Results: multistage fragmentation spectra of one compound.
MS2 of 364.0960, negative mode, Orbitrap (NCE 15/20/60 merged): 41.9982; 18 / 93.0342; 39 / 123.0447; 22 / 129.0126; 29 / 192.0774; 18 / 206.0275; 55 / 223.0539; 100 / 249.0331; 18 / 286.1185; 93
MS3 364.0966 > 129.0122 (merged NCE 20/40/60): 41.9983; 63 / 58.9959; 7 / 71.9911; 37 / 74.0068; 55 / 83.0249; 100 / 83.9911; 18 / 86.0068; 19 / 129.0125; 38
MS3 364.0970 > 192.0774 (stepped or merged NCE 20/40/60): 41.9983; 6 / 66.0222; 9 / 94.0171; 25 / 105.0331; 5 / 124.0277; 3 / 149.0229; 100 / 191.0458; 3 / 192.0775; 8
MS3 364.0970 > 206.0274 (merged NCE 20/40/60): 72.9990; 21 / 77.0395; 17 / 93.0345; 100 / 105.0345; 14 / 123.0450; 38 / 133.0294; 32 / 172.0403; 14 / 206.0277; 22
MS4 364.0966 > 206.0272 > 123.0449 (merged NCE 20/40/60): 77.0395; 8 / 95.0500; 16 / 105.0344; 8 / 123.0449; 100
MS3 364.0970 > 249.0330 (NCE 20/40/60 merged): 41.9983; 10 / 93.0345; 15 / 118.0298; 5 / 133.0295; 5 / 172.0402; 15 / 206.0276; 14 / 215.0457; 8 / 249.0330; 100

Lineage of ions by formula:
C16H18N3O5S- -(C12H13NO4)-> C4H5N2OS-
C16H18N3O5S- -(C7H8O3S)-> C9H10N3O2-
C16H18N3O5S- -(C6H10N2O3)-> C10H8NO2S-
C16H18N3O5S- -(C5H9NO2)-> C11H9N2O3S-
Adduct	[M-H]-
Formula	C16H19N3O5S
Class	Organoheterocyclic compounds > Lactams > Beta lactams
Np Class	Amino acids and Peptides > β-lactams > Penicillins
Name	amoxicillin
Smiles	CC1(C)SC2C(NC(=O)C(N)c3ccc(O)cc3)C(=O)N2C1C(=O)O
Reported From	Podophyllum peltatum, Arundo donax
